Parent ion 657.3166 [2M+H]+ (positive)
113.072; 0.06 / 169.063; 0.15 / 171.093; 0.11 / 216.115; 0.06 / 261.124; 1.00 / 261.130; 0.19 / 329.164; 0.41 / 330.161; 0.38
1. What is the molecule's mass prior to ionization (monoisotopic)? 328.1535
2. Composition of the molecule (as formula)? C17H20N4O3
3. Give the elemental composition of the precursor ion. C34H41N8O6+
4. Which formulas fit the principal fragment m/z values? 261.124 C14H17N2O3+; 216.115 C12H14N3O+; 171.093 C11H11N2+; 169.063 C7H9N2O3+; 113.072 C5H9N2O+
5. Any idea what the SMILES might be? O=C(O)C1CCC(C(=O)NCc2ccc(Cn3cccn3)cc2)N1
6. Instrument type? Bruker timsTOF Pro 2
7. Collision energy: 40 eV
8. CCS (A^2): 230.8
